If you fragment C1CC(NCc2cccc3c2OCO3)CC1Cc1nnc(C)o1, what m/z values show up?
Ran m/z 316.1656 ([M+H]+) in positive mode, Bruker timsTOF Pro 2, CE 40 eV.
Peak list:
{77.039, 6} C6H5+ / {79.055, 5} C6H7+ / {105.034, 2} C7H5O+ / {135.045, 100} C8H7O2+
CCS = 168.7
